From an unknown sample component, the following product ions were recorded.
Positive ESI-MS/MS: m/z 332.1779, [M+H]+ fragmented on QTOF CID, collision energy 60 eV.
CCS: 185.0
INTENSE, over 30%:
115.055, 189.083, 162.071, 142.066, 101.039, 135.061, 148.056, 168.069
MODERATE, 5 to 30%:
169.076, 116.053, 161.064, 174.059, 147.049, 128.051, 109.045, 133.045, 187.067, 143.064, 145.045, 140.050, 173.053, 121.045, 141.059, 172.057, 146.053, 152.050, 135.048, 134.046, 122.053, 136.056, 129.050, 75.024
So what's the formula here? C18H22FN3O2. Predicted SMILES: COCC1(CC(=O)NC(C)c2ccc(-n3cccn3)c(F)c2)CC1.
